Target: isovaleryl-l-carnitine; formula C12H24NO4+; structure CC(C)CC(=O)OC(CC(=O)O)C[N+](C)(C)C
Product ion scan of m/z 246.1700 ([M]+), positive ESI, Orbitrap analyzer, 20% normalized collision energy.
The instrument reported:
60.0807 <14> 85.0282 <100> 85.0646 <4> 144.1020 <2> 187.0965 <30> 246.1701 <56>
